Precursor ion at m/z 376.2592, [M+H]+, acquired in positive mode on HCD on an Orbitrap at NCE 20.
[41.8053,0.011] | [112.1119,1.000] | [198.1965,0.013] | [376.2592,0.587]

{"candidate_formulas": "C21H33N3O3 (-0.7 ppm), C16H34ClN7O (+1.6 ppm), C14H30FN9O2 (+3.4 ppm), C18H34FN3O4 (-3.8 ppm); 10 CHNOPSFCl formulas within 5 ppm", "formula": "C21H33N3O3", "precursor_ion": "C21H34N3O3+", "groups": "amide, methoxy, tertiary amine, benzene ring, piperidine, piperazine", "smiles": "COc1ccc(OC)c(CC(=O)N2CCN(CC3CCCCN3C)CC2)c1"}
